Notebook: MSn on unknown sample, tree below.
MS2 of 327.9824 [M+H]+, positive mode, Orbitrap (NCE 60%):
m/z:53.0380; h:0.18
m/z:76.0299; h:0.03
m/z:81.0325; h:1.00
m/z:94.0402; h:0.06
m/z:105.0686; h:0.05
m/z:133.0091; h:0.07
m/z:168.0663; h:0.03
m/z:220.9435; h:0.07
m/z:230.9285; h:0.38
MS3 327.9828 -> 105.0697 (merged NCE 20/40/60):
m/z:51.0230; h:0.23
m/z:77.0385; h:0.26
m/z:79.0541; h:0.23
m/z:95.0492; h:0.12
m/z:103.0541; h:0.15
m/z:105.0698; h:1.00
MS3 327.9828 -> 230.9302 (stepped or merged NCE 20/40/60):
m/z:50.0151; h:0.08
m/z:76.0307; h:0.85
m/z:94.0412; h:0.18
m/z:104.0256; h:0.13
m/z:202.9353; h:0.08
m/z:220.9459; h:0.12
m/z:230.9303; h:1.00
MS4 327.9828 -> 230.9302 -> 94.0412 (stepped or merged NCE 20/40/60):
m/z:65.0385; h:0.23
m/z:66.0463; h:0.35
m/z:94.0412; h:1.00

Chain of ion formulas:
C12H11INO2+ -(C5H7NO)-> C7H4IO+
What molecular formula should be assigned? C12H10INO2. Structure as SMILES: O=C(NCc1ccco1)c1ccc(I)cc1.
